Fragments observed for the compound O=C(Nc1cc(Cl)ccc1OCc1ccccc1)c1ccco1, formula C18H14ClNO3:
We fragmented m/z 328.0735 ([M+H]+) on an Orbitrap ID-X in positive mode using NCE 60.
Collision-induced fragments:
65.0382:2 91.0538:100[C7H7+] 95.0124:29[C5H3O2+] 163.0385:6
